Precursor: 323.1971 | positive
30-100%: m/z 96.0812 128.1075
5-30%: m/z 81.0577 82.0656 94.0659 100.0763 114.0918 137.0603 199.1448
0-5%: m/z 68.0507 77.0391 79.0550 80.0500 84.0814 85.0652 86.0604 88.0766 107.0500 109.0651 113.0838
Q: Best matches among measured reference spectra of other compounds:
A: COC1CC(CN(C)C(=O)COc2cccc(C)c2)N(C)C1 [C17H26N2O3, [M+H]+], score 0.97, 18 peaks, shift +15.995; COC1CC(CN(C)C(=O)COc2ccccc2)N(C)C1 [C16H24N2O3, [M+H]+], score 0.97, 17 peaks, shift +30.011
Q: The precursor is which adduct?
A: [M+H]+
Q: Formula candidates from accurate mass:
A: C17H26N2O4 (+1.8 ppm), C20H25F3 (-3.1 ppm), C15H31FN2S2 (-4.5 ppm), C15H25F3N2O2 (+9.3 ppm); 23 CHNOPSFCl formulas within 10 ppm
Q: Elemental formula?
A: C17H26N2O4
Q: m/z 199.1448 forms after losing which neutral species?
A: C7H8O2
Q: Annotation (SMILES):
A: COc1cccc(OCC(=O)N(C)CC2CC(OC)CN2C)c1
Q: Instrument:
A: Bruker timsTOF Pro 2
Q: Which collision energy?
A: 40 eV
Q: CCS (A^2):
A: 176.1
